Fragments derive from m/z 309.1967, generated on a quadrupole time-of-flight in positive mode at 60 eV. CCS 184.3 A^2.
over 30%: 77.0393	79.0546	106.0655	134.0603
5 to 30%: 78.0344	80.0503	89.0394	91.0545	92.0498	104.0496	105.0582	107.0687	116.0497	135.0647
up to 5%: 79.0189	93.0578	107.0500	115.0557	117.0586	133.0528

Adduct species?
[M+H]+
Proposed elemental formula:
C20H24N2O
Putative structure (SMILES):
c1ccc(C(N)=O)cc1CN1CCC(c2ccccc2C)CC1
